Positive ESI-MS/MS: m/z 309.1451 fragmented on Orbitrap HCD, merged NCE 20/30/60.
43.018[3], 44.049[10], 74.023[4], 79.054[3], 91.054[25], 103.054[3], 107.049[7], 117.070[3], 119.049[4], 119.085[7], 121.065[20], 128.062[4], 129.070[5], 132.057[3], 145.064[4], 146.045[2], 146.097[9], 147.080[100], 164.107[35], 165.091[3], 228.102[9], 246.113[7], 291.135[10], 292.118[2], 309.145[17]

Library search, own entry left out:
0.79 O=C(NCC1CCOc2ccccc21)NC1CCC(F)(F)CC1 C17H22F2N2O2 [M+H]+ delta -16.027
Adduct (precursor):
[M+H-H2O]+
Candidate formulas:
C11H18F4N6O (+1.7 ppm), C15H22N2O6 (+1.8 ppm), C9H23FN8S2 (+3.9 ppm), C24H19F (+4.0 ppm), C10H23ClN6O4 (+4.5 ppm); 23 CHNOPSFCl formulas within 5 ppm
What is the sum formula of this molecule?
C15H22N2O6
Interpreted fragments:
164.107 C10H14NO+, 147.080 C10H11O+, 91.054 C7H7+
Which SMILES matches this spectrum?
CC(NC(=O)C(N)CC(O)C(=O)O)C(O)C12CC1CC=CC2=O
